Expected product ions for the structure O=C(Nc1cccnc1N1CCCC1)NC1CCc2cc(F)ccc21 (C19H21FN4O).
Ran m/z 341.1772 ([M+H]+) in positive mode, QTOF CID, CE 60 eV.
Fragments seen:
large (>30%): m/z 109.045 [C7H6F+]	115.055 [C9H7+]	133.045 [C9H6F+]	135.061 [C9H8F+]	148.051 [C7H6N3O+]
medium (5-30%): m/z 93.045 [C5H5N2+]	120.056 [C6H6N3+]	122.072	136.051 [C6H6N3O+]	162.103 [C9H12N3+]	164.119 [C9H14N3+]
small (<5%): m/z 83.030	91.030 [C5H3N2+]	110.072 [C5H8N3+]	119.025 [C6H3N2O+]	188.082 [C10H10N3O+]	190.098 [C10H12N3O+]
Ion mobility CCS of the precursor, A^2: 183.6
